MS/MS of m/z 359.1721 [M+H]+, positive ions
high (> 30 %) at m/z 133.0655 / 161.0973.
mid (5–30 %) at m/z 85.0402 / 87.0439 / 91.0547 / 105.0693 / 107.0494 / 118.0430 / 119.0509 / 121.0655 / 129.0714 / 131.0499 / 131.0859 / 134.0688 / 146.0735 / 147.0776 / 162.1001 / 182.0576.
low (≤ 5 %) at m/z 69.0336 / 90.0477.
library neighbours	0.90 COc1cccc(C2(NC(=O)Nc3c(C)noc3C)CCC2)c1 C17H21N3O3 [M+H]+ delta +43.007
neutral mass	358.1641
formula	C18H22N4O4
fragments	161.0973 C11H13O+; 133.0655 C9H9O+; 121.0655 C8H9O+
groups	amide; alcohol; methoxy; benzene ring
smiles	COc1cccc(C2(NC(=O)c3cn(C4COCC4O)nn3)CCC2)c1
instrument	Bruker timsTOF Pro 2
collision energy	40 eV
ccs	190.5
